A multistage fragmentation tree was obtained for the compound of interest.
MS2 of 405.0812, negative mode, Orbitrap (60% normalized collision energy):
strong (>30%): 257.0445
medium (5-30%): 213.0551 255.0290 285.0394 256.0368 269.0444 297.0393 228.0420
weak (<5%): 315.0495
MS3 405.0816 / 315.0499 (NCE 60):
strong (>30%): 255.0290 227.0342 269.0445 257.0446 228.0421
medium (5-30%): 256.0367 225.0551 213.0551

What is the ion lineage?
C19H17O10-, minus C3H6O3 gives C16H11O7-
ADDUCT	[M-H]-
FORMULA	C19H18O10
NP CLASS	Shikimates and Phenylpropanoids > Xanthones > Plant xanthones
NAME	Lancerin
SMILES	O=c1c2cc(O)ccc2oc2c(C3OC(CO)C(O)C(O)C3O)c(O)cc(O)c12
